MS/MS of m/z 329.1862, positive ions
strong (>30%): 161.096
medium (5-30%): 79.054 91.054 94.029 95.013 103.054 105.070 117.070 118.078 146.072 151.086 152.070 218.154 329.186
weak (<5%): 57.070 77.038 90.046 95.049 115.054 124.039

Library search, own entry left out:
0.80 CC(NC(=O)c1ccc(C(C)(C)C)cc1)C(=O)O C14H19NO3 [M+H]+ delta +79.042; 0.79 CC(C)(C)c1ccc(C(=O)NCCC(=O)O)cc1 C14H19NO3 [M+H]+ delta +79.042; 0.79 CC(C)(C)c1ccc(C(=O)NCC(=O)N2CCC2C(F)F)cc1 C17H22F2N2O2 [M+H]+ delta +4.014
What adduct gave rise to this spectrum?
[M+H]+
Which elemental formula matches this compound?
C19H24N2O3
Diagnostic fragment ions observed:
57.070 = butyl cation
Degree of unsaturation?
9
Functional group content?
amide; benzene ring; furan
Resolved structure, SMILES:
CC(C)(C)c1ccc(C(=O)NCCCNC(=O)c2ccco2)cc1
Instrument:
Orbitrap ID-X, MSn scans merged into one pseudo-MS2
Which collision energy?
stepped or merged NCE 20/30/40/60
